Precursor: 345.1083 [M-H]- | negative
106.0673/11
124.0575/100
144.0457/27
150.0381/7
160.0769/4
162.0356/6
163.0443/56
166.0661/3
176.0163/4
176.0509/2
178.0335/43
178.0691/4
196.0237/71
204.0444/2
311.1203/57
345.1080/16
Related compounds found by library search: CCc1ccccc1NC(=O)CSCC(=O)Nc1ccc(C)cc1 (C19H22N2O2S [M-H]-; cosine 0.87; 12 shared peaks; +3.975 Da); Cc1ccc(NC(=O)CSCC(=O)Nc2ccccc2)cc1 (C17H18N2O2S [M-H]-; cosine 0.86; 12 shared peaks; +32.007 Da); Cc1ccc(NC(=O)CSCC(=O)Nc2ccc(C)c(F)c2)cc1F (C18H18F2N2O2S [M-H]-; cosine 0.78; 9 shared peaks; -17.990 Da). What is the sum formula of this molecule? C18H19FN2O2S. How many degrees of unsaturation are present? 10. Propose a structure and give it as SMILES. Cc1ccc(NC(=O)CSCC(=O)Nc2cc(F)ccc2C)cc1. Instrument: Bruker timsTOF Pro 2. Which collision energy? 20/40/60 eV combined. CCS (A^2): 183.2.
